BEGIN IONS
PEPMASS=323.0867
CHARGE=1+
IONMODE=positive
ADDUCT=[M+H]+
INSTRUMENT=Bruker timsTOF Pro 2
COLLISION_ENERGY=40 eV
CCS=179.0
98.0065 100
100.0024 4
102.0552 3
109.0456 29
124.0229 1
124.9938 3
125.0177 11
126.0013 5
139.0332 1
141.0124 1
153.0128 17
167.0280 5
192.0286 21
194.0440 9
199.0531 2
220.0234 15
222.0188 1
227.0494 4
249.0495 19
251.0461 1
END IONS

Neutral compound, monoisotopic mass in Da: 322.0787. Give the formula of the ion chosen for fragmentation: C15H16FN2O3S+. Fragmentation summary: 249.0495 C12H10FN2OS+, 220.0234 C11H7FNOS+, 194.0440 C10H9FNS+, 192.0286 C10H7FNS+, 109.0456 C7H6F+. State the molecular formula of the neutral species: C15H15FN2O3S. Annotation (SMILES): Fc1ccc(Cc2ncc(C(=O)NCCC(=O)OC)s2)cc1.
